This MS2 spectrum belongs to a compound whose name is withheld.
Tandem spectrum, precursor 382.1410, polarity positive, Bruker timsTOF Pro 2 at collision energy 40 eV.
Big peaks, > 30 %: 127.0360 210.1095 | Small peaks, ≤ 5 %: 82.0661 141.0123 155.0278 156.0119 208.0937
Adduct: [M+H]+
Formula: C18H21F2N3O2S
Smiles: COCc1nc(C(=O)NC2CCN(Cc3ccc(F)c(F)c3)CC2)cs1
